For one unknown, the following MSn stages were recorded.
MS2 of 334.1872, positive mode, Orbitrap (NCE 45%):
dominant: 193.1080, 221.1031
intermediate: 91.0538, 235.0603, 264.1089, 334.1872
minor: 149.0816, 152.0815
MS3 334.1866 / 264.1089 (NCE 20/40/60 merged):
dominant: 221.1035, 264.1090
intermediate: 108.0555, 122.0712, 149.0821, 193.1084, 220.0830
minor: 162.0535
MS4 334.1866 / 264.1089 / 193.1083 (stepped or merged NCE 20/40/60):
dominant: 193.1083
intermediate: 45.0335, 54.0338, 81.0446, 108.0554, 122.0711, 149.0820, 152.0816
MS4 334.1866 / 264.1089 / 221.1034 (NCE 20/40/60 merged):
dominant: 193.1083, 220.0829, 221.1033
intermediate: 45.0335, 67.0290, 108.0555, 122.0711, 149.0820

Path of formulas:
C16H24N5O3+, minus C5H10 gives C11H14N5O3+, minus CHNO gives C10H13N4O2+
PRECURSOR_TYPE: [M+H]+
Which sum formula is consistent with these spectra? C16H23N5O3
Compound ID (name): 8-(2-hydroxyethyl)-3-isopentyl-1,7-dimethyl-1H-imidazo[2,1-f]purine-2,4(3H,8H)-dione
Propose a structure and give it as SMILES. Cc1cn2c3c(=O)n(CCC(C)C)c(=O)n(C)c3nc2n1CCO
